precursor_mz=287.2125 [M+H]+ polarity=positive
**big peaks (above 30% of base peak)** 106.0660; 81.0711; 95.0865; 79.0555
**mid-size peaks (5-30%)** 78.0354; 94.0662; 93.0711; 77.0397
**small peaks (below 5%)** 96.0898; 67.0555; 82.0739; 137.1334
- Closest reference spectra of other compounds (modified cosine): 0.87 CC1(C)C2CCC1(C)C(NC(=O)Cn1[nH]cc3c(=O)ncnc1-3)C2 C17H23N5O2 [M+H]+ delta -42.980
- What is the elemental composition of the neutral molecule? C18H26N2O
- rdbe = 7
- functional_groups: amide; pyridine
- Which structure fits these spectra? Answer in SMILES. O=C(NCCc1ccccn1)C1CCCC2CCCCC21
- Substance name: N-[2-(pyridin-2-yl)ethyl]-decahydronaphthalene-1-carboxamide
- MS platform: Bruker timsTOF Pro 2
- Which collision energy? 60 eV
- Collision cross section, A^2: 173.2
